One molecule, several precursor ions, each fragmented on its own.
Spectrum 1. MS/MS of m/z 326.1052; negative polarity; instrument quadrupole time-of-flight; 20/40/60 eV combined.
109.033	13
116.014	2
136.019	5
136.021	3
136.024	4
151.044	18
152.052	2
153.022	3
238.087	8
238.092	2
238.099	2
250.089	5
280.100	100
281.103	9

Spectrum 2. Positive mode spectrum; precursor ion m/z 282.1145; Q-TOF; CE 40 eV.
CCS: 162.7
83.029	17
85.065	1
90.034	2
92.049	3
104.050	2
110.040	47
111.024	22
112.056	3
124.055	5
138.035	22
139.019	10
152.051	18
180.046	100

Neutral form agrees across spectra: 281.1070 from 326.1052 as [M+HCOO]-; 281.1072 from 282.1145 as [M+H]+.
formula: C14H16FNO4
fragments: from the [M+HCOO]- precursor, 280.100 C14H15FNO4-, 250.089 C13H13FNO3-, 151.044 C8H6FNO-, 109.033 C6H4FN-
smiles: CC(=O)Nc1ccc(F)c(C(=O)OCC2(C)COC2)c1
